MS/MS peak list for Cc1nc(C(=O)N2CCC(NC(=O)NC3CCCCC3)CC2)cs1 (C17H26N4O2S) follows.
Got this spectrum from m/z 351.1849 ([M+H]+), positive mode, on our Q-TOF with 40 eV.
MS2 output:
83.086 6 C6H11+
84.081 39 C5H10N+
126.001 100 C5H4NOS+
143.028 9 C5H7N2OS+
155.028 15 C6H7N2OS+
209.075 16 C10H13N2OS+
226.101 10 C10H16N3OS+
252.081 9 C11H14N3O2S+
CCS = 184.1
